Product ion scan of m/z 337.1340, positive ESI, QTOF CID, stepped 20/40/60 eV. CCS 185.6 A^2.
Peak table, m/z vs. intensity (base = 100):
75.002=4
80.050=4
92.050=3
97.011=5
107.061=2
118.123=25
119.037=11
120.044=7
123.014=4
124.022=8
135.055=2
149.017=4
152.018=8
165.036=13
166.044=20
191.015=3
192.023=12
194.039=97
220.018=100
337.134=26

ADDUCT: [M+H]+
NEUTRAL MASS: 336.1256
PRECURSOR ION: C15H21N4O3S+
FRAGMENTS: 220.018 C9H6N3O2S+, 194.039 C8H8N3OS+, 192.023 C8H6N3OS+, 166.044 C7H8N3S+, 149.017 C7H5N2S+, 118.123 C6H16NO+, 92.050 C6H6N+, 80.050 C5H6N+
FORMULA: C15H20N4O3S
RDBE: 8
GROUPS: alcohol, urea, furan
SMILES: c1ccoc1C=Cc1nnc(NC(=O)NC(CO)C(C)(C)C)s1
